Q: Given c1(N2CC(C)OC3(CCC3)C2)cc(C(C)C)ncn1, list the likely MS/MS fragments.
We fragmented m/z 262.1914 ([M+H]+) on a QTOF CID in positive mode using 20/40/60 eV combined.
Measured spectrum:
mz,intensity,formula
262.1922,100,C15H24N3O+
234.1606,36,C13H20N3O+
150.1033,13,C8H12N3+
162.1031,11,C9H12N3+
218.1293,9,C12H16N3O+
178.1343,8,C10H16N3+
148.0874,8,C8H10N3+
163.1107,7,
151.1235,6,
190.1339,5,C11H16N3+
219.1356,5,C12H17N3O+
176.1186,3,C10H14N3+
137.0979,3,
122.0841,2,C7H10N2+
149.1078,2,C9H13N2+
193.1210,2,C10H15N3O+
